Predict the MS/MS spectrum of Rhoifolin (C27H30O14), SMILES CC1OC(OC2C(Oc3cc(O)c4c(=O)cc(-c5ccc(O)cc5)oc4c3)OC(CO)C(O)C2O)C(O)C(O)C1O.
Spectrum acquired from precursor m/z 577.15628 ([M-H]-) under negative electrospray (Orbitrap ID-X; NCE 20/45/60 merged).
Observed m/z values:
Strong, >30%: 268.03670; 269.04453; 577.15399.
